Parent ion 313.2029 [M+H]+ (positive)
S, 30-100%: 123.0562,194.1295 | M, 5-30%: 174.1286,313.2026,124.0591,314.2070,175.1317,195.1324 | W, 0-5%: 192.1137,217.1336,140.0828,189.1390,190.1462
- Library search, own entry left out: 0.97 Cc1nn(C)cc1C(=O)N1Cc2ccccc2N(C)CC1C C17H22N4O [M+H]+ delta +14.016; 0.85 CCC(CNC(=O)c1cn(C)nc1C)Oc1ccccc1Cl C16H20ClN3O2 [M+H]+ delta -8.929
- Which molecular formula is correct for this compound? C18H24N4O
- Exercise: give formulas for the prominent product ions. 217.1336 C13H17N2O+, 194.1295 C10H16N3O+, 192.1137 C10H14N3O+, 174.1286 C12H16N+, 123.0562 C6H7N2O+
- Assigned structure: CCC1CN(C)c2ccccc2CN1C(=O)c1cn(C)nc1C
- Which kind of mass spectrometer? Bruker timsTOF Pro 2
- Collision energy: 20 eV
- CCS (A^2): 172.4
